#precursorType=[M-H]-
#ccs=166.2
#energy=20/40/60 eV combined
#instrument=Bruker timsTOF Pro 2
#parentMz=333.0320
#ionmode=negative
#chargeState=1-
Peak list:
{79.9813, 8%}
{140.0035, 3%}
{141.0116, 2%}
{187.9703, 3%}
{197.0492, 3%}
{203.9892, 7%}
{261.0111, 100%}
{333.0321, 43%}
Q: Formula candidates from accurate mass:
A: C12H15ClN2O5S (+0.8 ppm), C16H12FO5P (-4.1 ppm), C16H12F2N2S2 (-5.2 ppm), C11H16ClN4O2PS (-8.2 ppm); 113 CHNOPSFCl formulas within 10 ppm
Q: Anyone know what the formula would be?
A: C12H15ClN2O5S
Q: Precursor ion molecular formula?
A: C12H14ClN2O5S-
Q: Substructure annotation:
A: carboxylic acid, amide, sulfonamide, benzene ring, aryl chloride
Q: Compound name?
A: 3-[3-chloro-2-methyl-5-(methylcarbamoyl)benzenesulfonamido]propanoic acid
Q: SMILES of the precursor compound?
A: CNC(=O)c1cc(Cl)c(C)c(S(=O)(=O)NCCC(=O)O)c1
